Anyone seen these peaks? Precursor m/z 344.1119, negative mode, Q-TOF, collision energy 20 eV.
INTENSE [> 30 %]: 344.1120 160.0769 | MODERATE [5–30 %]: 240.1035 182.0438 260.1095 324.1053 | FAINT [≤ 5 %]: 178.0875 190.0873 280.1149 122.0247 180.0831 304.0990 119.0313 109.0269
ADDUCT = [M-H]-
FORMULA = C16H18F3NO4
RDBE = 7
SMILES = COc1cccc(CCC(=O)N2CC(C(=O)O)C(C(F)(F)F)C2)c1
NAME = (3S,4S)-1-[3-(3-methoxyphenyl)propanoyl]-4-(trifluoromethyl)pyrrolidine-3-carboxylic acid
